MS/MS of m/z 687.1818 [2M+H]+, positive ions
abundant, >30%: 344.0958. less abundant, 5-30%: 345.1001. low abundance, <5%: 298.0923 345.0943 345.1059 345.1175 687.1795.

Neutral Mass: 343.0878
Formula: C18H17NO4S
Fragments: 344.0958 C18H18NO4S+
Instrument: Bruker timsTOF Pro 2
Collision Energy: 20 eV
Ccs: 248.3
